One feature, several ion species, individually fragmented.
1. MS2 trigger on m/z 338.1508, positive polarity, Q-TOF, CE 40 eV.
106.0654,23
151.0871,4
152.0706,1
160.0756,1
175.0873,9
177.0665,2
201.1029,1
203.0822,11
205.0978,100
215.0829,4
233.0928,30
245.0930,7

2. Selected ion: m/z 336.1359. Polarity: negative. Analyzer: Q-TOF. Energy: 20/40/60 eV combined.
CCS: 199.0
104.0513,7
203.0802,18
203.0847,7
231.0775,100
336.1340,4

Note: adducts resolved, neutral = 337.1435 from 338.1508 as [M+H]+, 337.1432 from 336.1359 as [M-H]-.
formula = C19H19N3O3
fragments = from the [M+H]+ precursor, 233.0928 C12H13N2O3+; 205.0978 C11H13N2O2+; 203.0822 C11H11N2O2+; 175.0873 C10H11N2O+; 106.0654 C7H8N+
smiles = O=C(Nc1cnc2c(c1)COCC2)C1CC(=O)N(c2ccccc2)C1
